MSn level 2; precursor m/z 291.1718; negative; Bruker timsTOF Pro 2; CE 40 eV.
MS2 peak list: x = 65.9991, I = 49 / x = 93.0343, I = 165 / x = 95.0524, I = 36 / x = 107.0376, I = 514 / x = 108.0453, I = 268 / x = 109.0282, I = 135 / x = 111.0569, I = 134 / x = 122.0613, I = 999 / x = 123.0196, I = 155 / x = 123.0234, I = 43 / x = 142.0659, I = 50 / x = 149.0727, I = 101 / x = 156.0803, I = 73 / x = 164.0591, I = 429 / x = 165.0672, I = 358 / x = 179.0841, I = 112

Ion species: [M-H]-
Elemental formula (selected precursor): C16H23N2O3-
m/z 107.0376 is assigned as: C6H5NO-
What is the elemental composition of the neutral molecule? C16H24N2O3
DBE: 6
Which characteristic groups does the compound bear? amide; alcohol
Inferred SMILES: Cc1noc(C2CC2)c1C(=O)NCC(O)C1CCCCC1
What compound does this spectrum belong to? N-(2-cyclohexyl-2-hydroxyethyl)-5-cyclopropyl-3-methyl-1,2-oxazole-4-carboxamide
